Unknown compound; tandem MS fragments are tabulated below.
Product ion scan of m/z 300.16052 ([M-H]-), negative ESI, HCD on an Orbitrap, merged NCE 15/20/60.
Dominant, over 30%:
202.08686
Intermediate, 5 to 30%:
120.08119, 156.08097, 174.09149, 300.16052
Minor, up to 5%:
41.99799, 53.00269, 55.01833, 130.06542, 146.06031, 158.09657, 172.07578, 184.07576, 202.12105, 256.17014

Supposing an [M-H]- ion, M works out to 300.16052 + 1.0073 = 301.1678 Da.
For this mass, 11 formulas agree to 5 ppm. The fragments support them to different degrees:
C18H23NO3 0.0 ppm, 99%
C9H25FN5O3P -0.4 ppm, 86%
C8H21F2N7O3 +1.3 ppm, 89%
C11H23N7OS -2.3 ppm, 89%
C13H24ClN5O +2.9 ppm, 71%
On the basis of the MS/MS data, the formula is C18H23NO3 (0.0 ppm; 8 rings and double bonds).
Fragment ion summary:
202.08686 C12H12NO2-, loss of C6H10O
174.09149 C11H12NO-, loss of C7H10O2
156.08097 C11H10N-, loss of C7H12O3
120.08119 C8H10N-, loss of C10H12O3
Hence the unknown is O=C1CC(C(=O)Nc2cc(C)ccc2C)C2(CCCCC2)O1, corresponding to C18H23NO3.
